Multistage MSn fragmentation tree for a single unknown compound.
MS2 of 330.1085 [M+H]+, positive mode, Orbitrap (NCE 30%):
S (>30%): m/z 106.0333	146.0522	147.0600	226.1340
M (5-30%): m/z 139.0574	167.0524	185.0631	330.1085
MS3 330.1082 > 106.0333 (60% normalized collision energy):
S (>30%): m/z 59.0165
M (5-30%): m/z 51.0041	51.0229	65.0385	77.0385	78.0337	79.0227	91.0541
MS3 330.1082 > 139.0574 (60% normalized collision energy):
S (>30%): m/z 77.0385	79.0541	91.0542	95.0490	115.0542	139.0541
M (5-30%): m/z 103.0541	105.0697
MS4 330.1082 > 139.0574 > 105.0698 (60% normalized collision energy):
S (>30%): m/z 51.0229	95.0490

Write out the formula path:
C14H18F2N3O2S+ -(C6H7F2N3O2)-> C8H11S+ -(H2S)-> C8H9+
- Which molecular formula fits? C14H17F2N3O2S
- Annotation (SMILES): c1(S(=O)(=O)Nc2c(C(F)F)n[nH]c2C)c(C)cc(C)cc1C
